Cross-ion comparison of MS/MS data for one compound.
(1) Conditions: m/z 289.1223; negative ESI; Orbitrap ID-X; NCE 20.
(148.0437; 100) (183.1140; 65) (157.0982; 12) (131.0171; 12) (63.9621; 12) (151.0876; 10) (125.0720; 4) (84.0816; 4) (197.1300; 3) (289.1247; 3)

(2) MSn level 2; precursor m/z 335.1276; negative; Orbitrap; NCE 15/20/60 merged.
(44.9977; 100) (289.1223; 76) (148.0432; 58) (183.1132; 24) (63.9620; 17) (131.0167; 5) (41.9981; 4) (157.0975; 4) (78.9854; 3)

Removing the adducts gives 290.1296 from 289.1223 as [M-H]-; 290.1294 from 335.1276 as [M+HCOO]-.
- Which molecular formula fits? C12H22N2O4S
- Major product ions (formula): from the [M+HCOO]- precursor, 289.1223 C12H21N2O4S-; 183.1132 C9H15N2O2-; 148.0432 C5H10NO2S-; 131.0167 C5H7O2S-; 63.9620 O2S-
- Structure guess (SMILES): COC1(CNC(=O)N2CCS(=O)(=O)CC2C)CCC1
